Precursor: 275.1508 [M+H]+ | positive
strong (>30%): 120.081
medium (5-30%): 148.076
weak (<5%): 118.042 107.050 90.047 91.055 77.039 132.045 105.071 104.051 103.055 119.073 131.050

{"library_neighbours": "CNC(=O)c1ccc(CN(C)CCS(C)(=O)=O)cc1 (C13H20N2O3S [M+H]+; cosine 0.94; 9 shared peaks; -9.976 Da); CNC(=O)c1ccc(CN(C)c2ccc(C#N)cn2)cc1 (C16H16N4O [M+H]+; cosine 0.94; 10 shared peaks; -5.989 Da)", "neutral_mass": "274.1430", "formula": "C14H18N4O2", "groups": "amide, benzene ring", "smiles": "CCCc1nnc(NCc2ccc(C(=O)NC)cc2)o1", "instrument": "Bruker timsTOF Pro 2", "collision_energy": "40 eV", "ccs": "171.4"}
